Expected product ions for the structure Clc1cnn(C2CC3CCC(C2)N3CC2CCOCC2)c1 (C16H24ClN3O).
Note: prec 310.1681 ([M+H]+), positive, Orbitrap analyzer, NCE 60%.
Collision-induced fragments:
large, over 30%	69.0695 [C5H9+],97.0644 [C6H9O+],99.0800 [C6H11O+],135.0801 [C9H11O+],208.1697 [C13H22NO+]
medium, 5 to 30%	43.0177 [C2H3O+],57.0332 [C3H5O+],67.0538 [C5H7+],79.0539 [C6H7+],81.0695 [C6H9+],83.0600,105.0695 [C8H9+],110.0961 [C7H12N+],124.1117 [C8H14N+],188.0928
